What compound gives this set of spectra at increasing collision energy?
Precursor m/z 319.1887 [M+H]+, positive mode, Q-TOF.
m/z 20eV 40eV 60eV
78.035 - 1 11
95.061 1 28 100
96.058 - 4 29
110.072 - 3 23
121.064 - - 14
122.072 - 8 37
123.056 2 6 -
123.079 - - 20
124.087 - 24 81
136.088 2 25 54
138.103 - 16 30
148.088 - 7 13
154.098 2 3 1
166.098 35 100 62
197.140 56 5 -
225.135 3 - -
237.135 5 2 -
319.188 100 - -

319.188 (C15H23N6O2+) rules the low-energy spectrum, and 95.061 (C5H7N2+) rules the high-energy one.
Question: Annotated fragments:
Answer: 197.140 C9H17N4O+; 166.098 C8H12N3O+; 148.088 C8H10N3+; 138.103 C7H12N3+; 136.088 C7H10N3+; 124.087 C6H10N3+; 122.072 C6H8N3+; 110.072 C5H8N3+
Question: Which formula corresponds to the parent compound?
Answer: C15H22N6O2
Question: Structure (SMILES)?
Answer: Cc1n[nH]c(C2CCOC2CN(C)C(=O)Cn2nccc2C)n1
